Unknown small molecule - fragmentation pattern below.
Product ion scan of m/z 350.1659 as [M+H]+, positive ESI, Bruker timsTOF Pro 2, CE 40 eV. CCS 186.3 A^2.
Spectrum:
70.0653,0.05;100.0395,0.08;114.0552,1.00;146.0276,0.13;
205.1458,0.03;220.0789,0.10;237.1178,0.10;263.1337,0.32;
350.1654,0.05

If [M+H]+ is correct, the neutral compound is 350.1659 - 1.0073 = 349.1586 Da.
Mass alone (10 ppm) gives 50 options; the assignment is C16H23N5O2S, error +3.9 ppm, RDBE 8.
Fragment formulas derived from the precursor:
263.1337 C13H19N4S+, loss of C3H5NO2
237.1178 C11H17N4S+, loss of C5H7NO2
146.0276 C5H8NO2S+, loss of C11H16N4
114.0552 C5H8NO2+, loss of C11H16N4S
100.0395 C4H6NO2+, loss of C12H18N4S
70.0653 C4H8N+, loss of C12H16N4O2S
Putative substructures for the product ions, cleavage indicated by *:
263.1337 *CCSc1nc2nc(C)c(CCCC)c(C)n2n1
237.1178 *Sc1nc2nc(C)c(CCCC)c(C)n2n1
146.0276 *SCCN1CCOC1=O
114.0552 *CCN1CCOC1=O
Formula C16H23N5O2S - structure CCCCc1c(C)nc2nc(SCCN3CCOC3=O)nn2c1C.
